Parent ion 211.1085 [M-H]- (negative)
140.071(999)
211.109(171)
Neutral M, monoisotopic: 212.1161
Formula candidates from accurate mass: C8H18F2N2S (-0.5 ppm), C10H16N2O3 (-1.5 ppm), C5H17ClN6O (+2.5 ppm)
Empirical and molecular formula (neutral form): C10H16N2O3
Annotate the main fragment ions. 140.071 C7H10NO2-
Degrees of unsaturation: 4
Please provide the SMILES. CCNC(=O)N1C2CCC(C2)C1C(=O)O
Which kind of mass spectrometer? Orbitrap ID-X
CE: NCE 15%
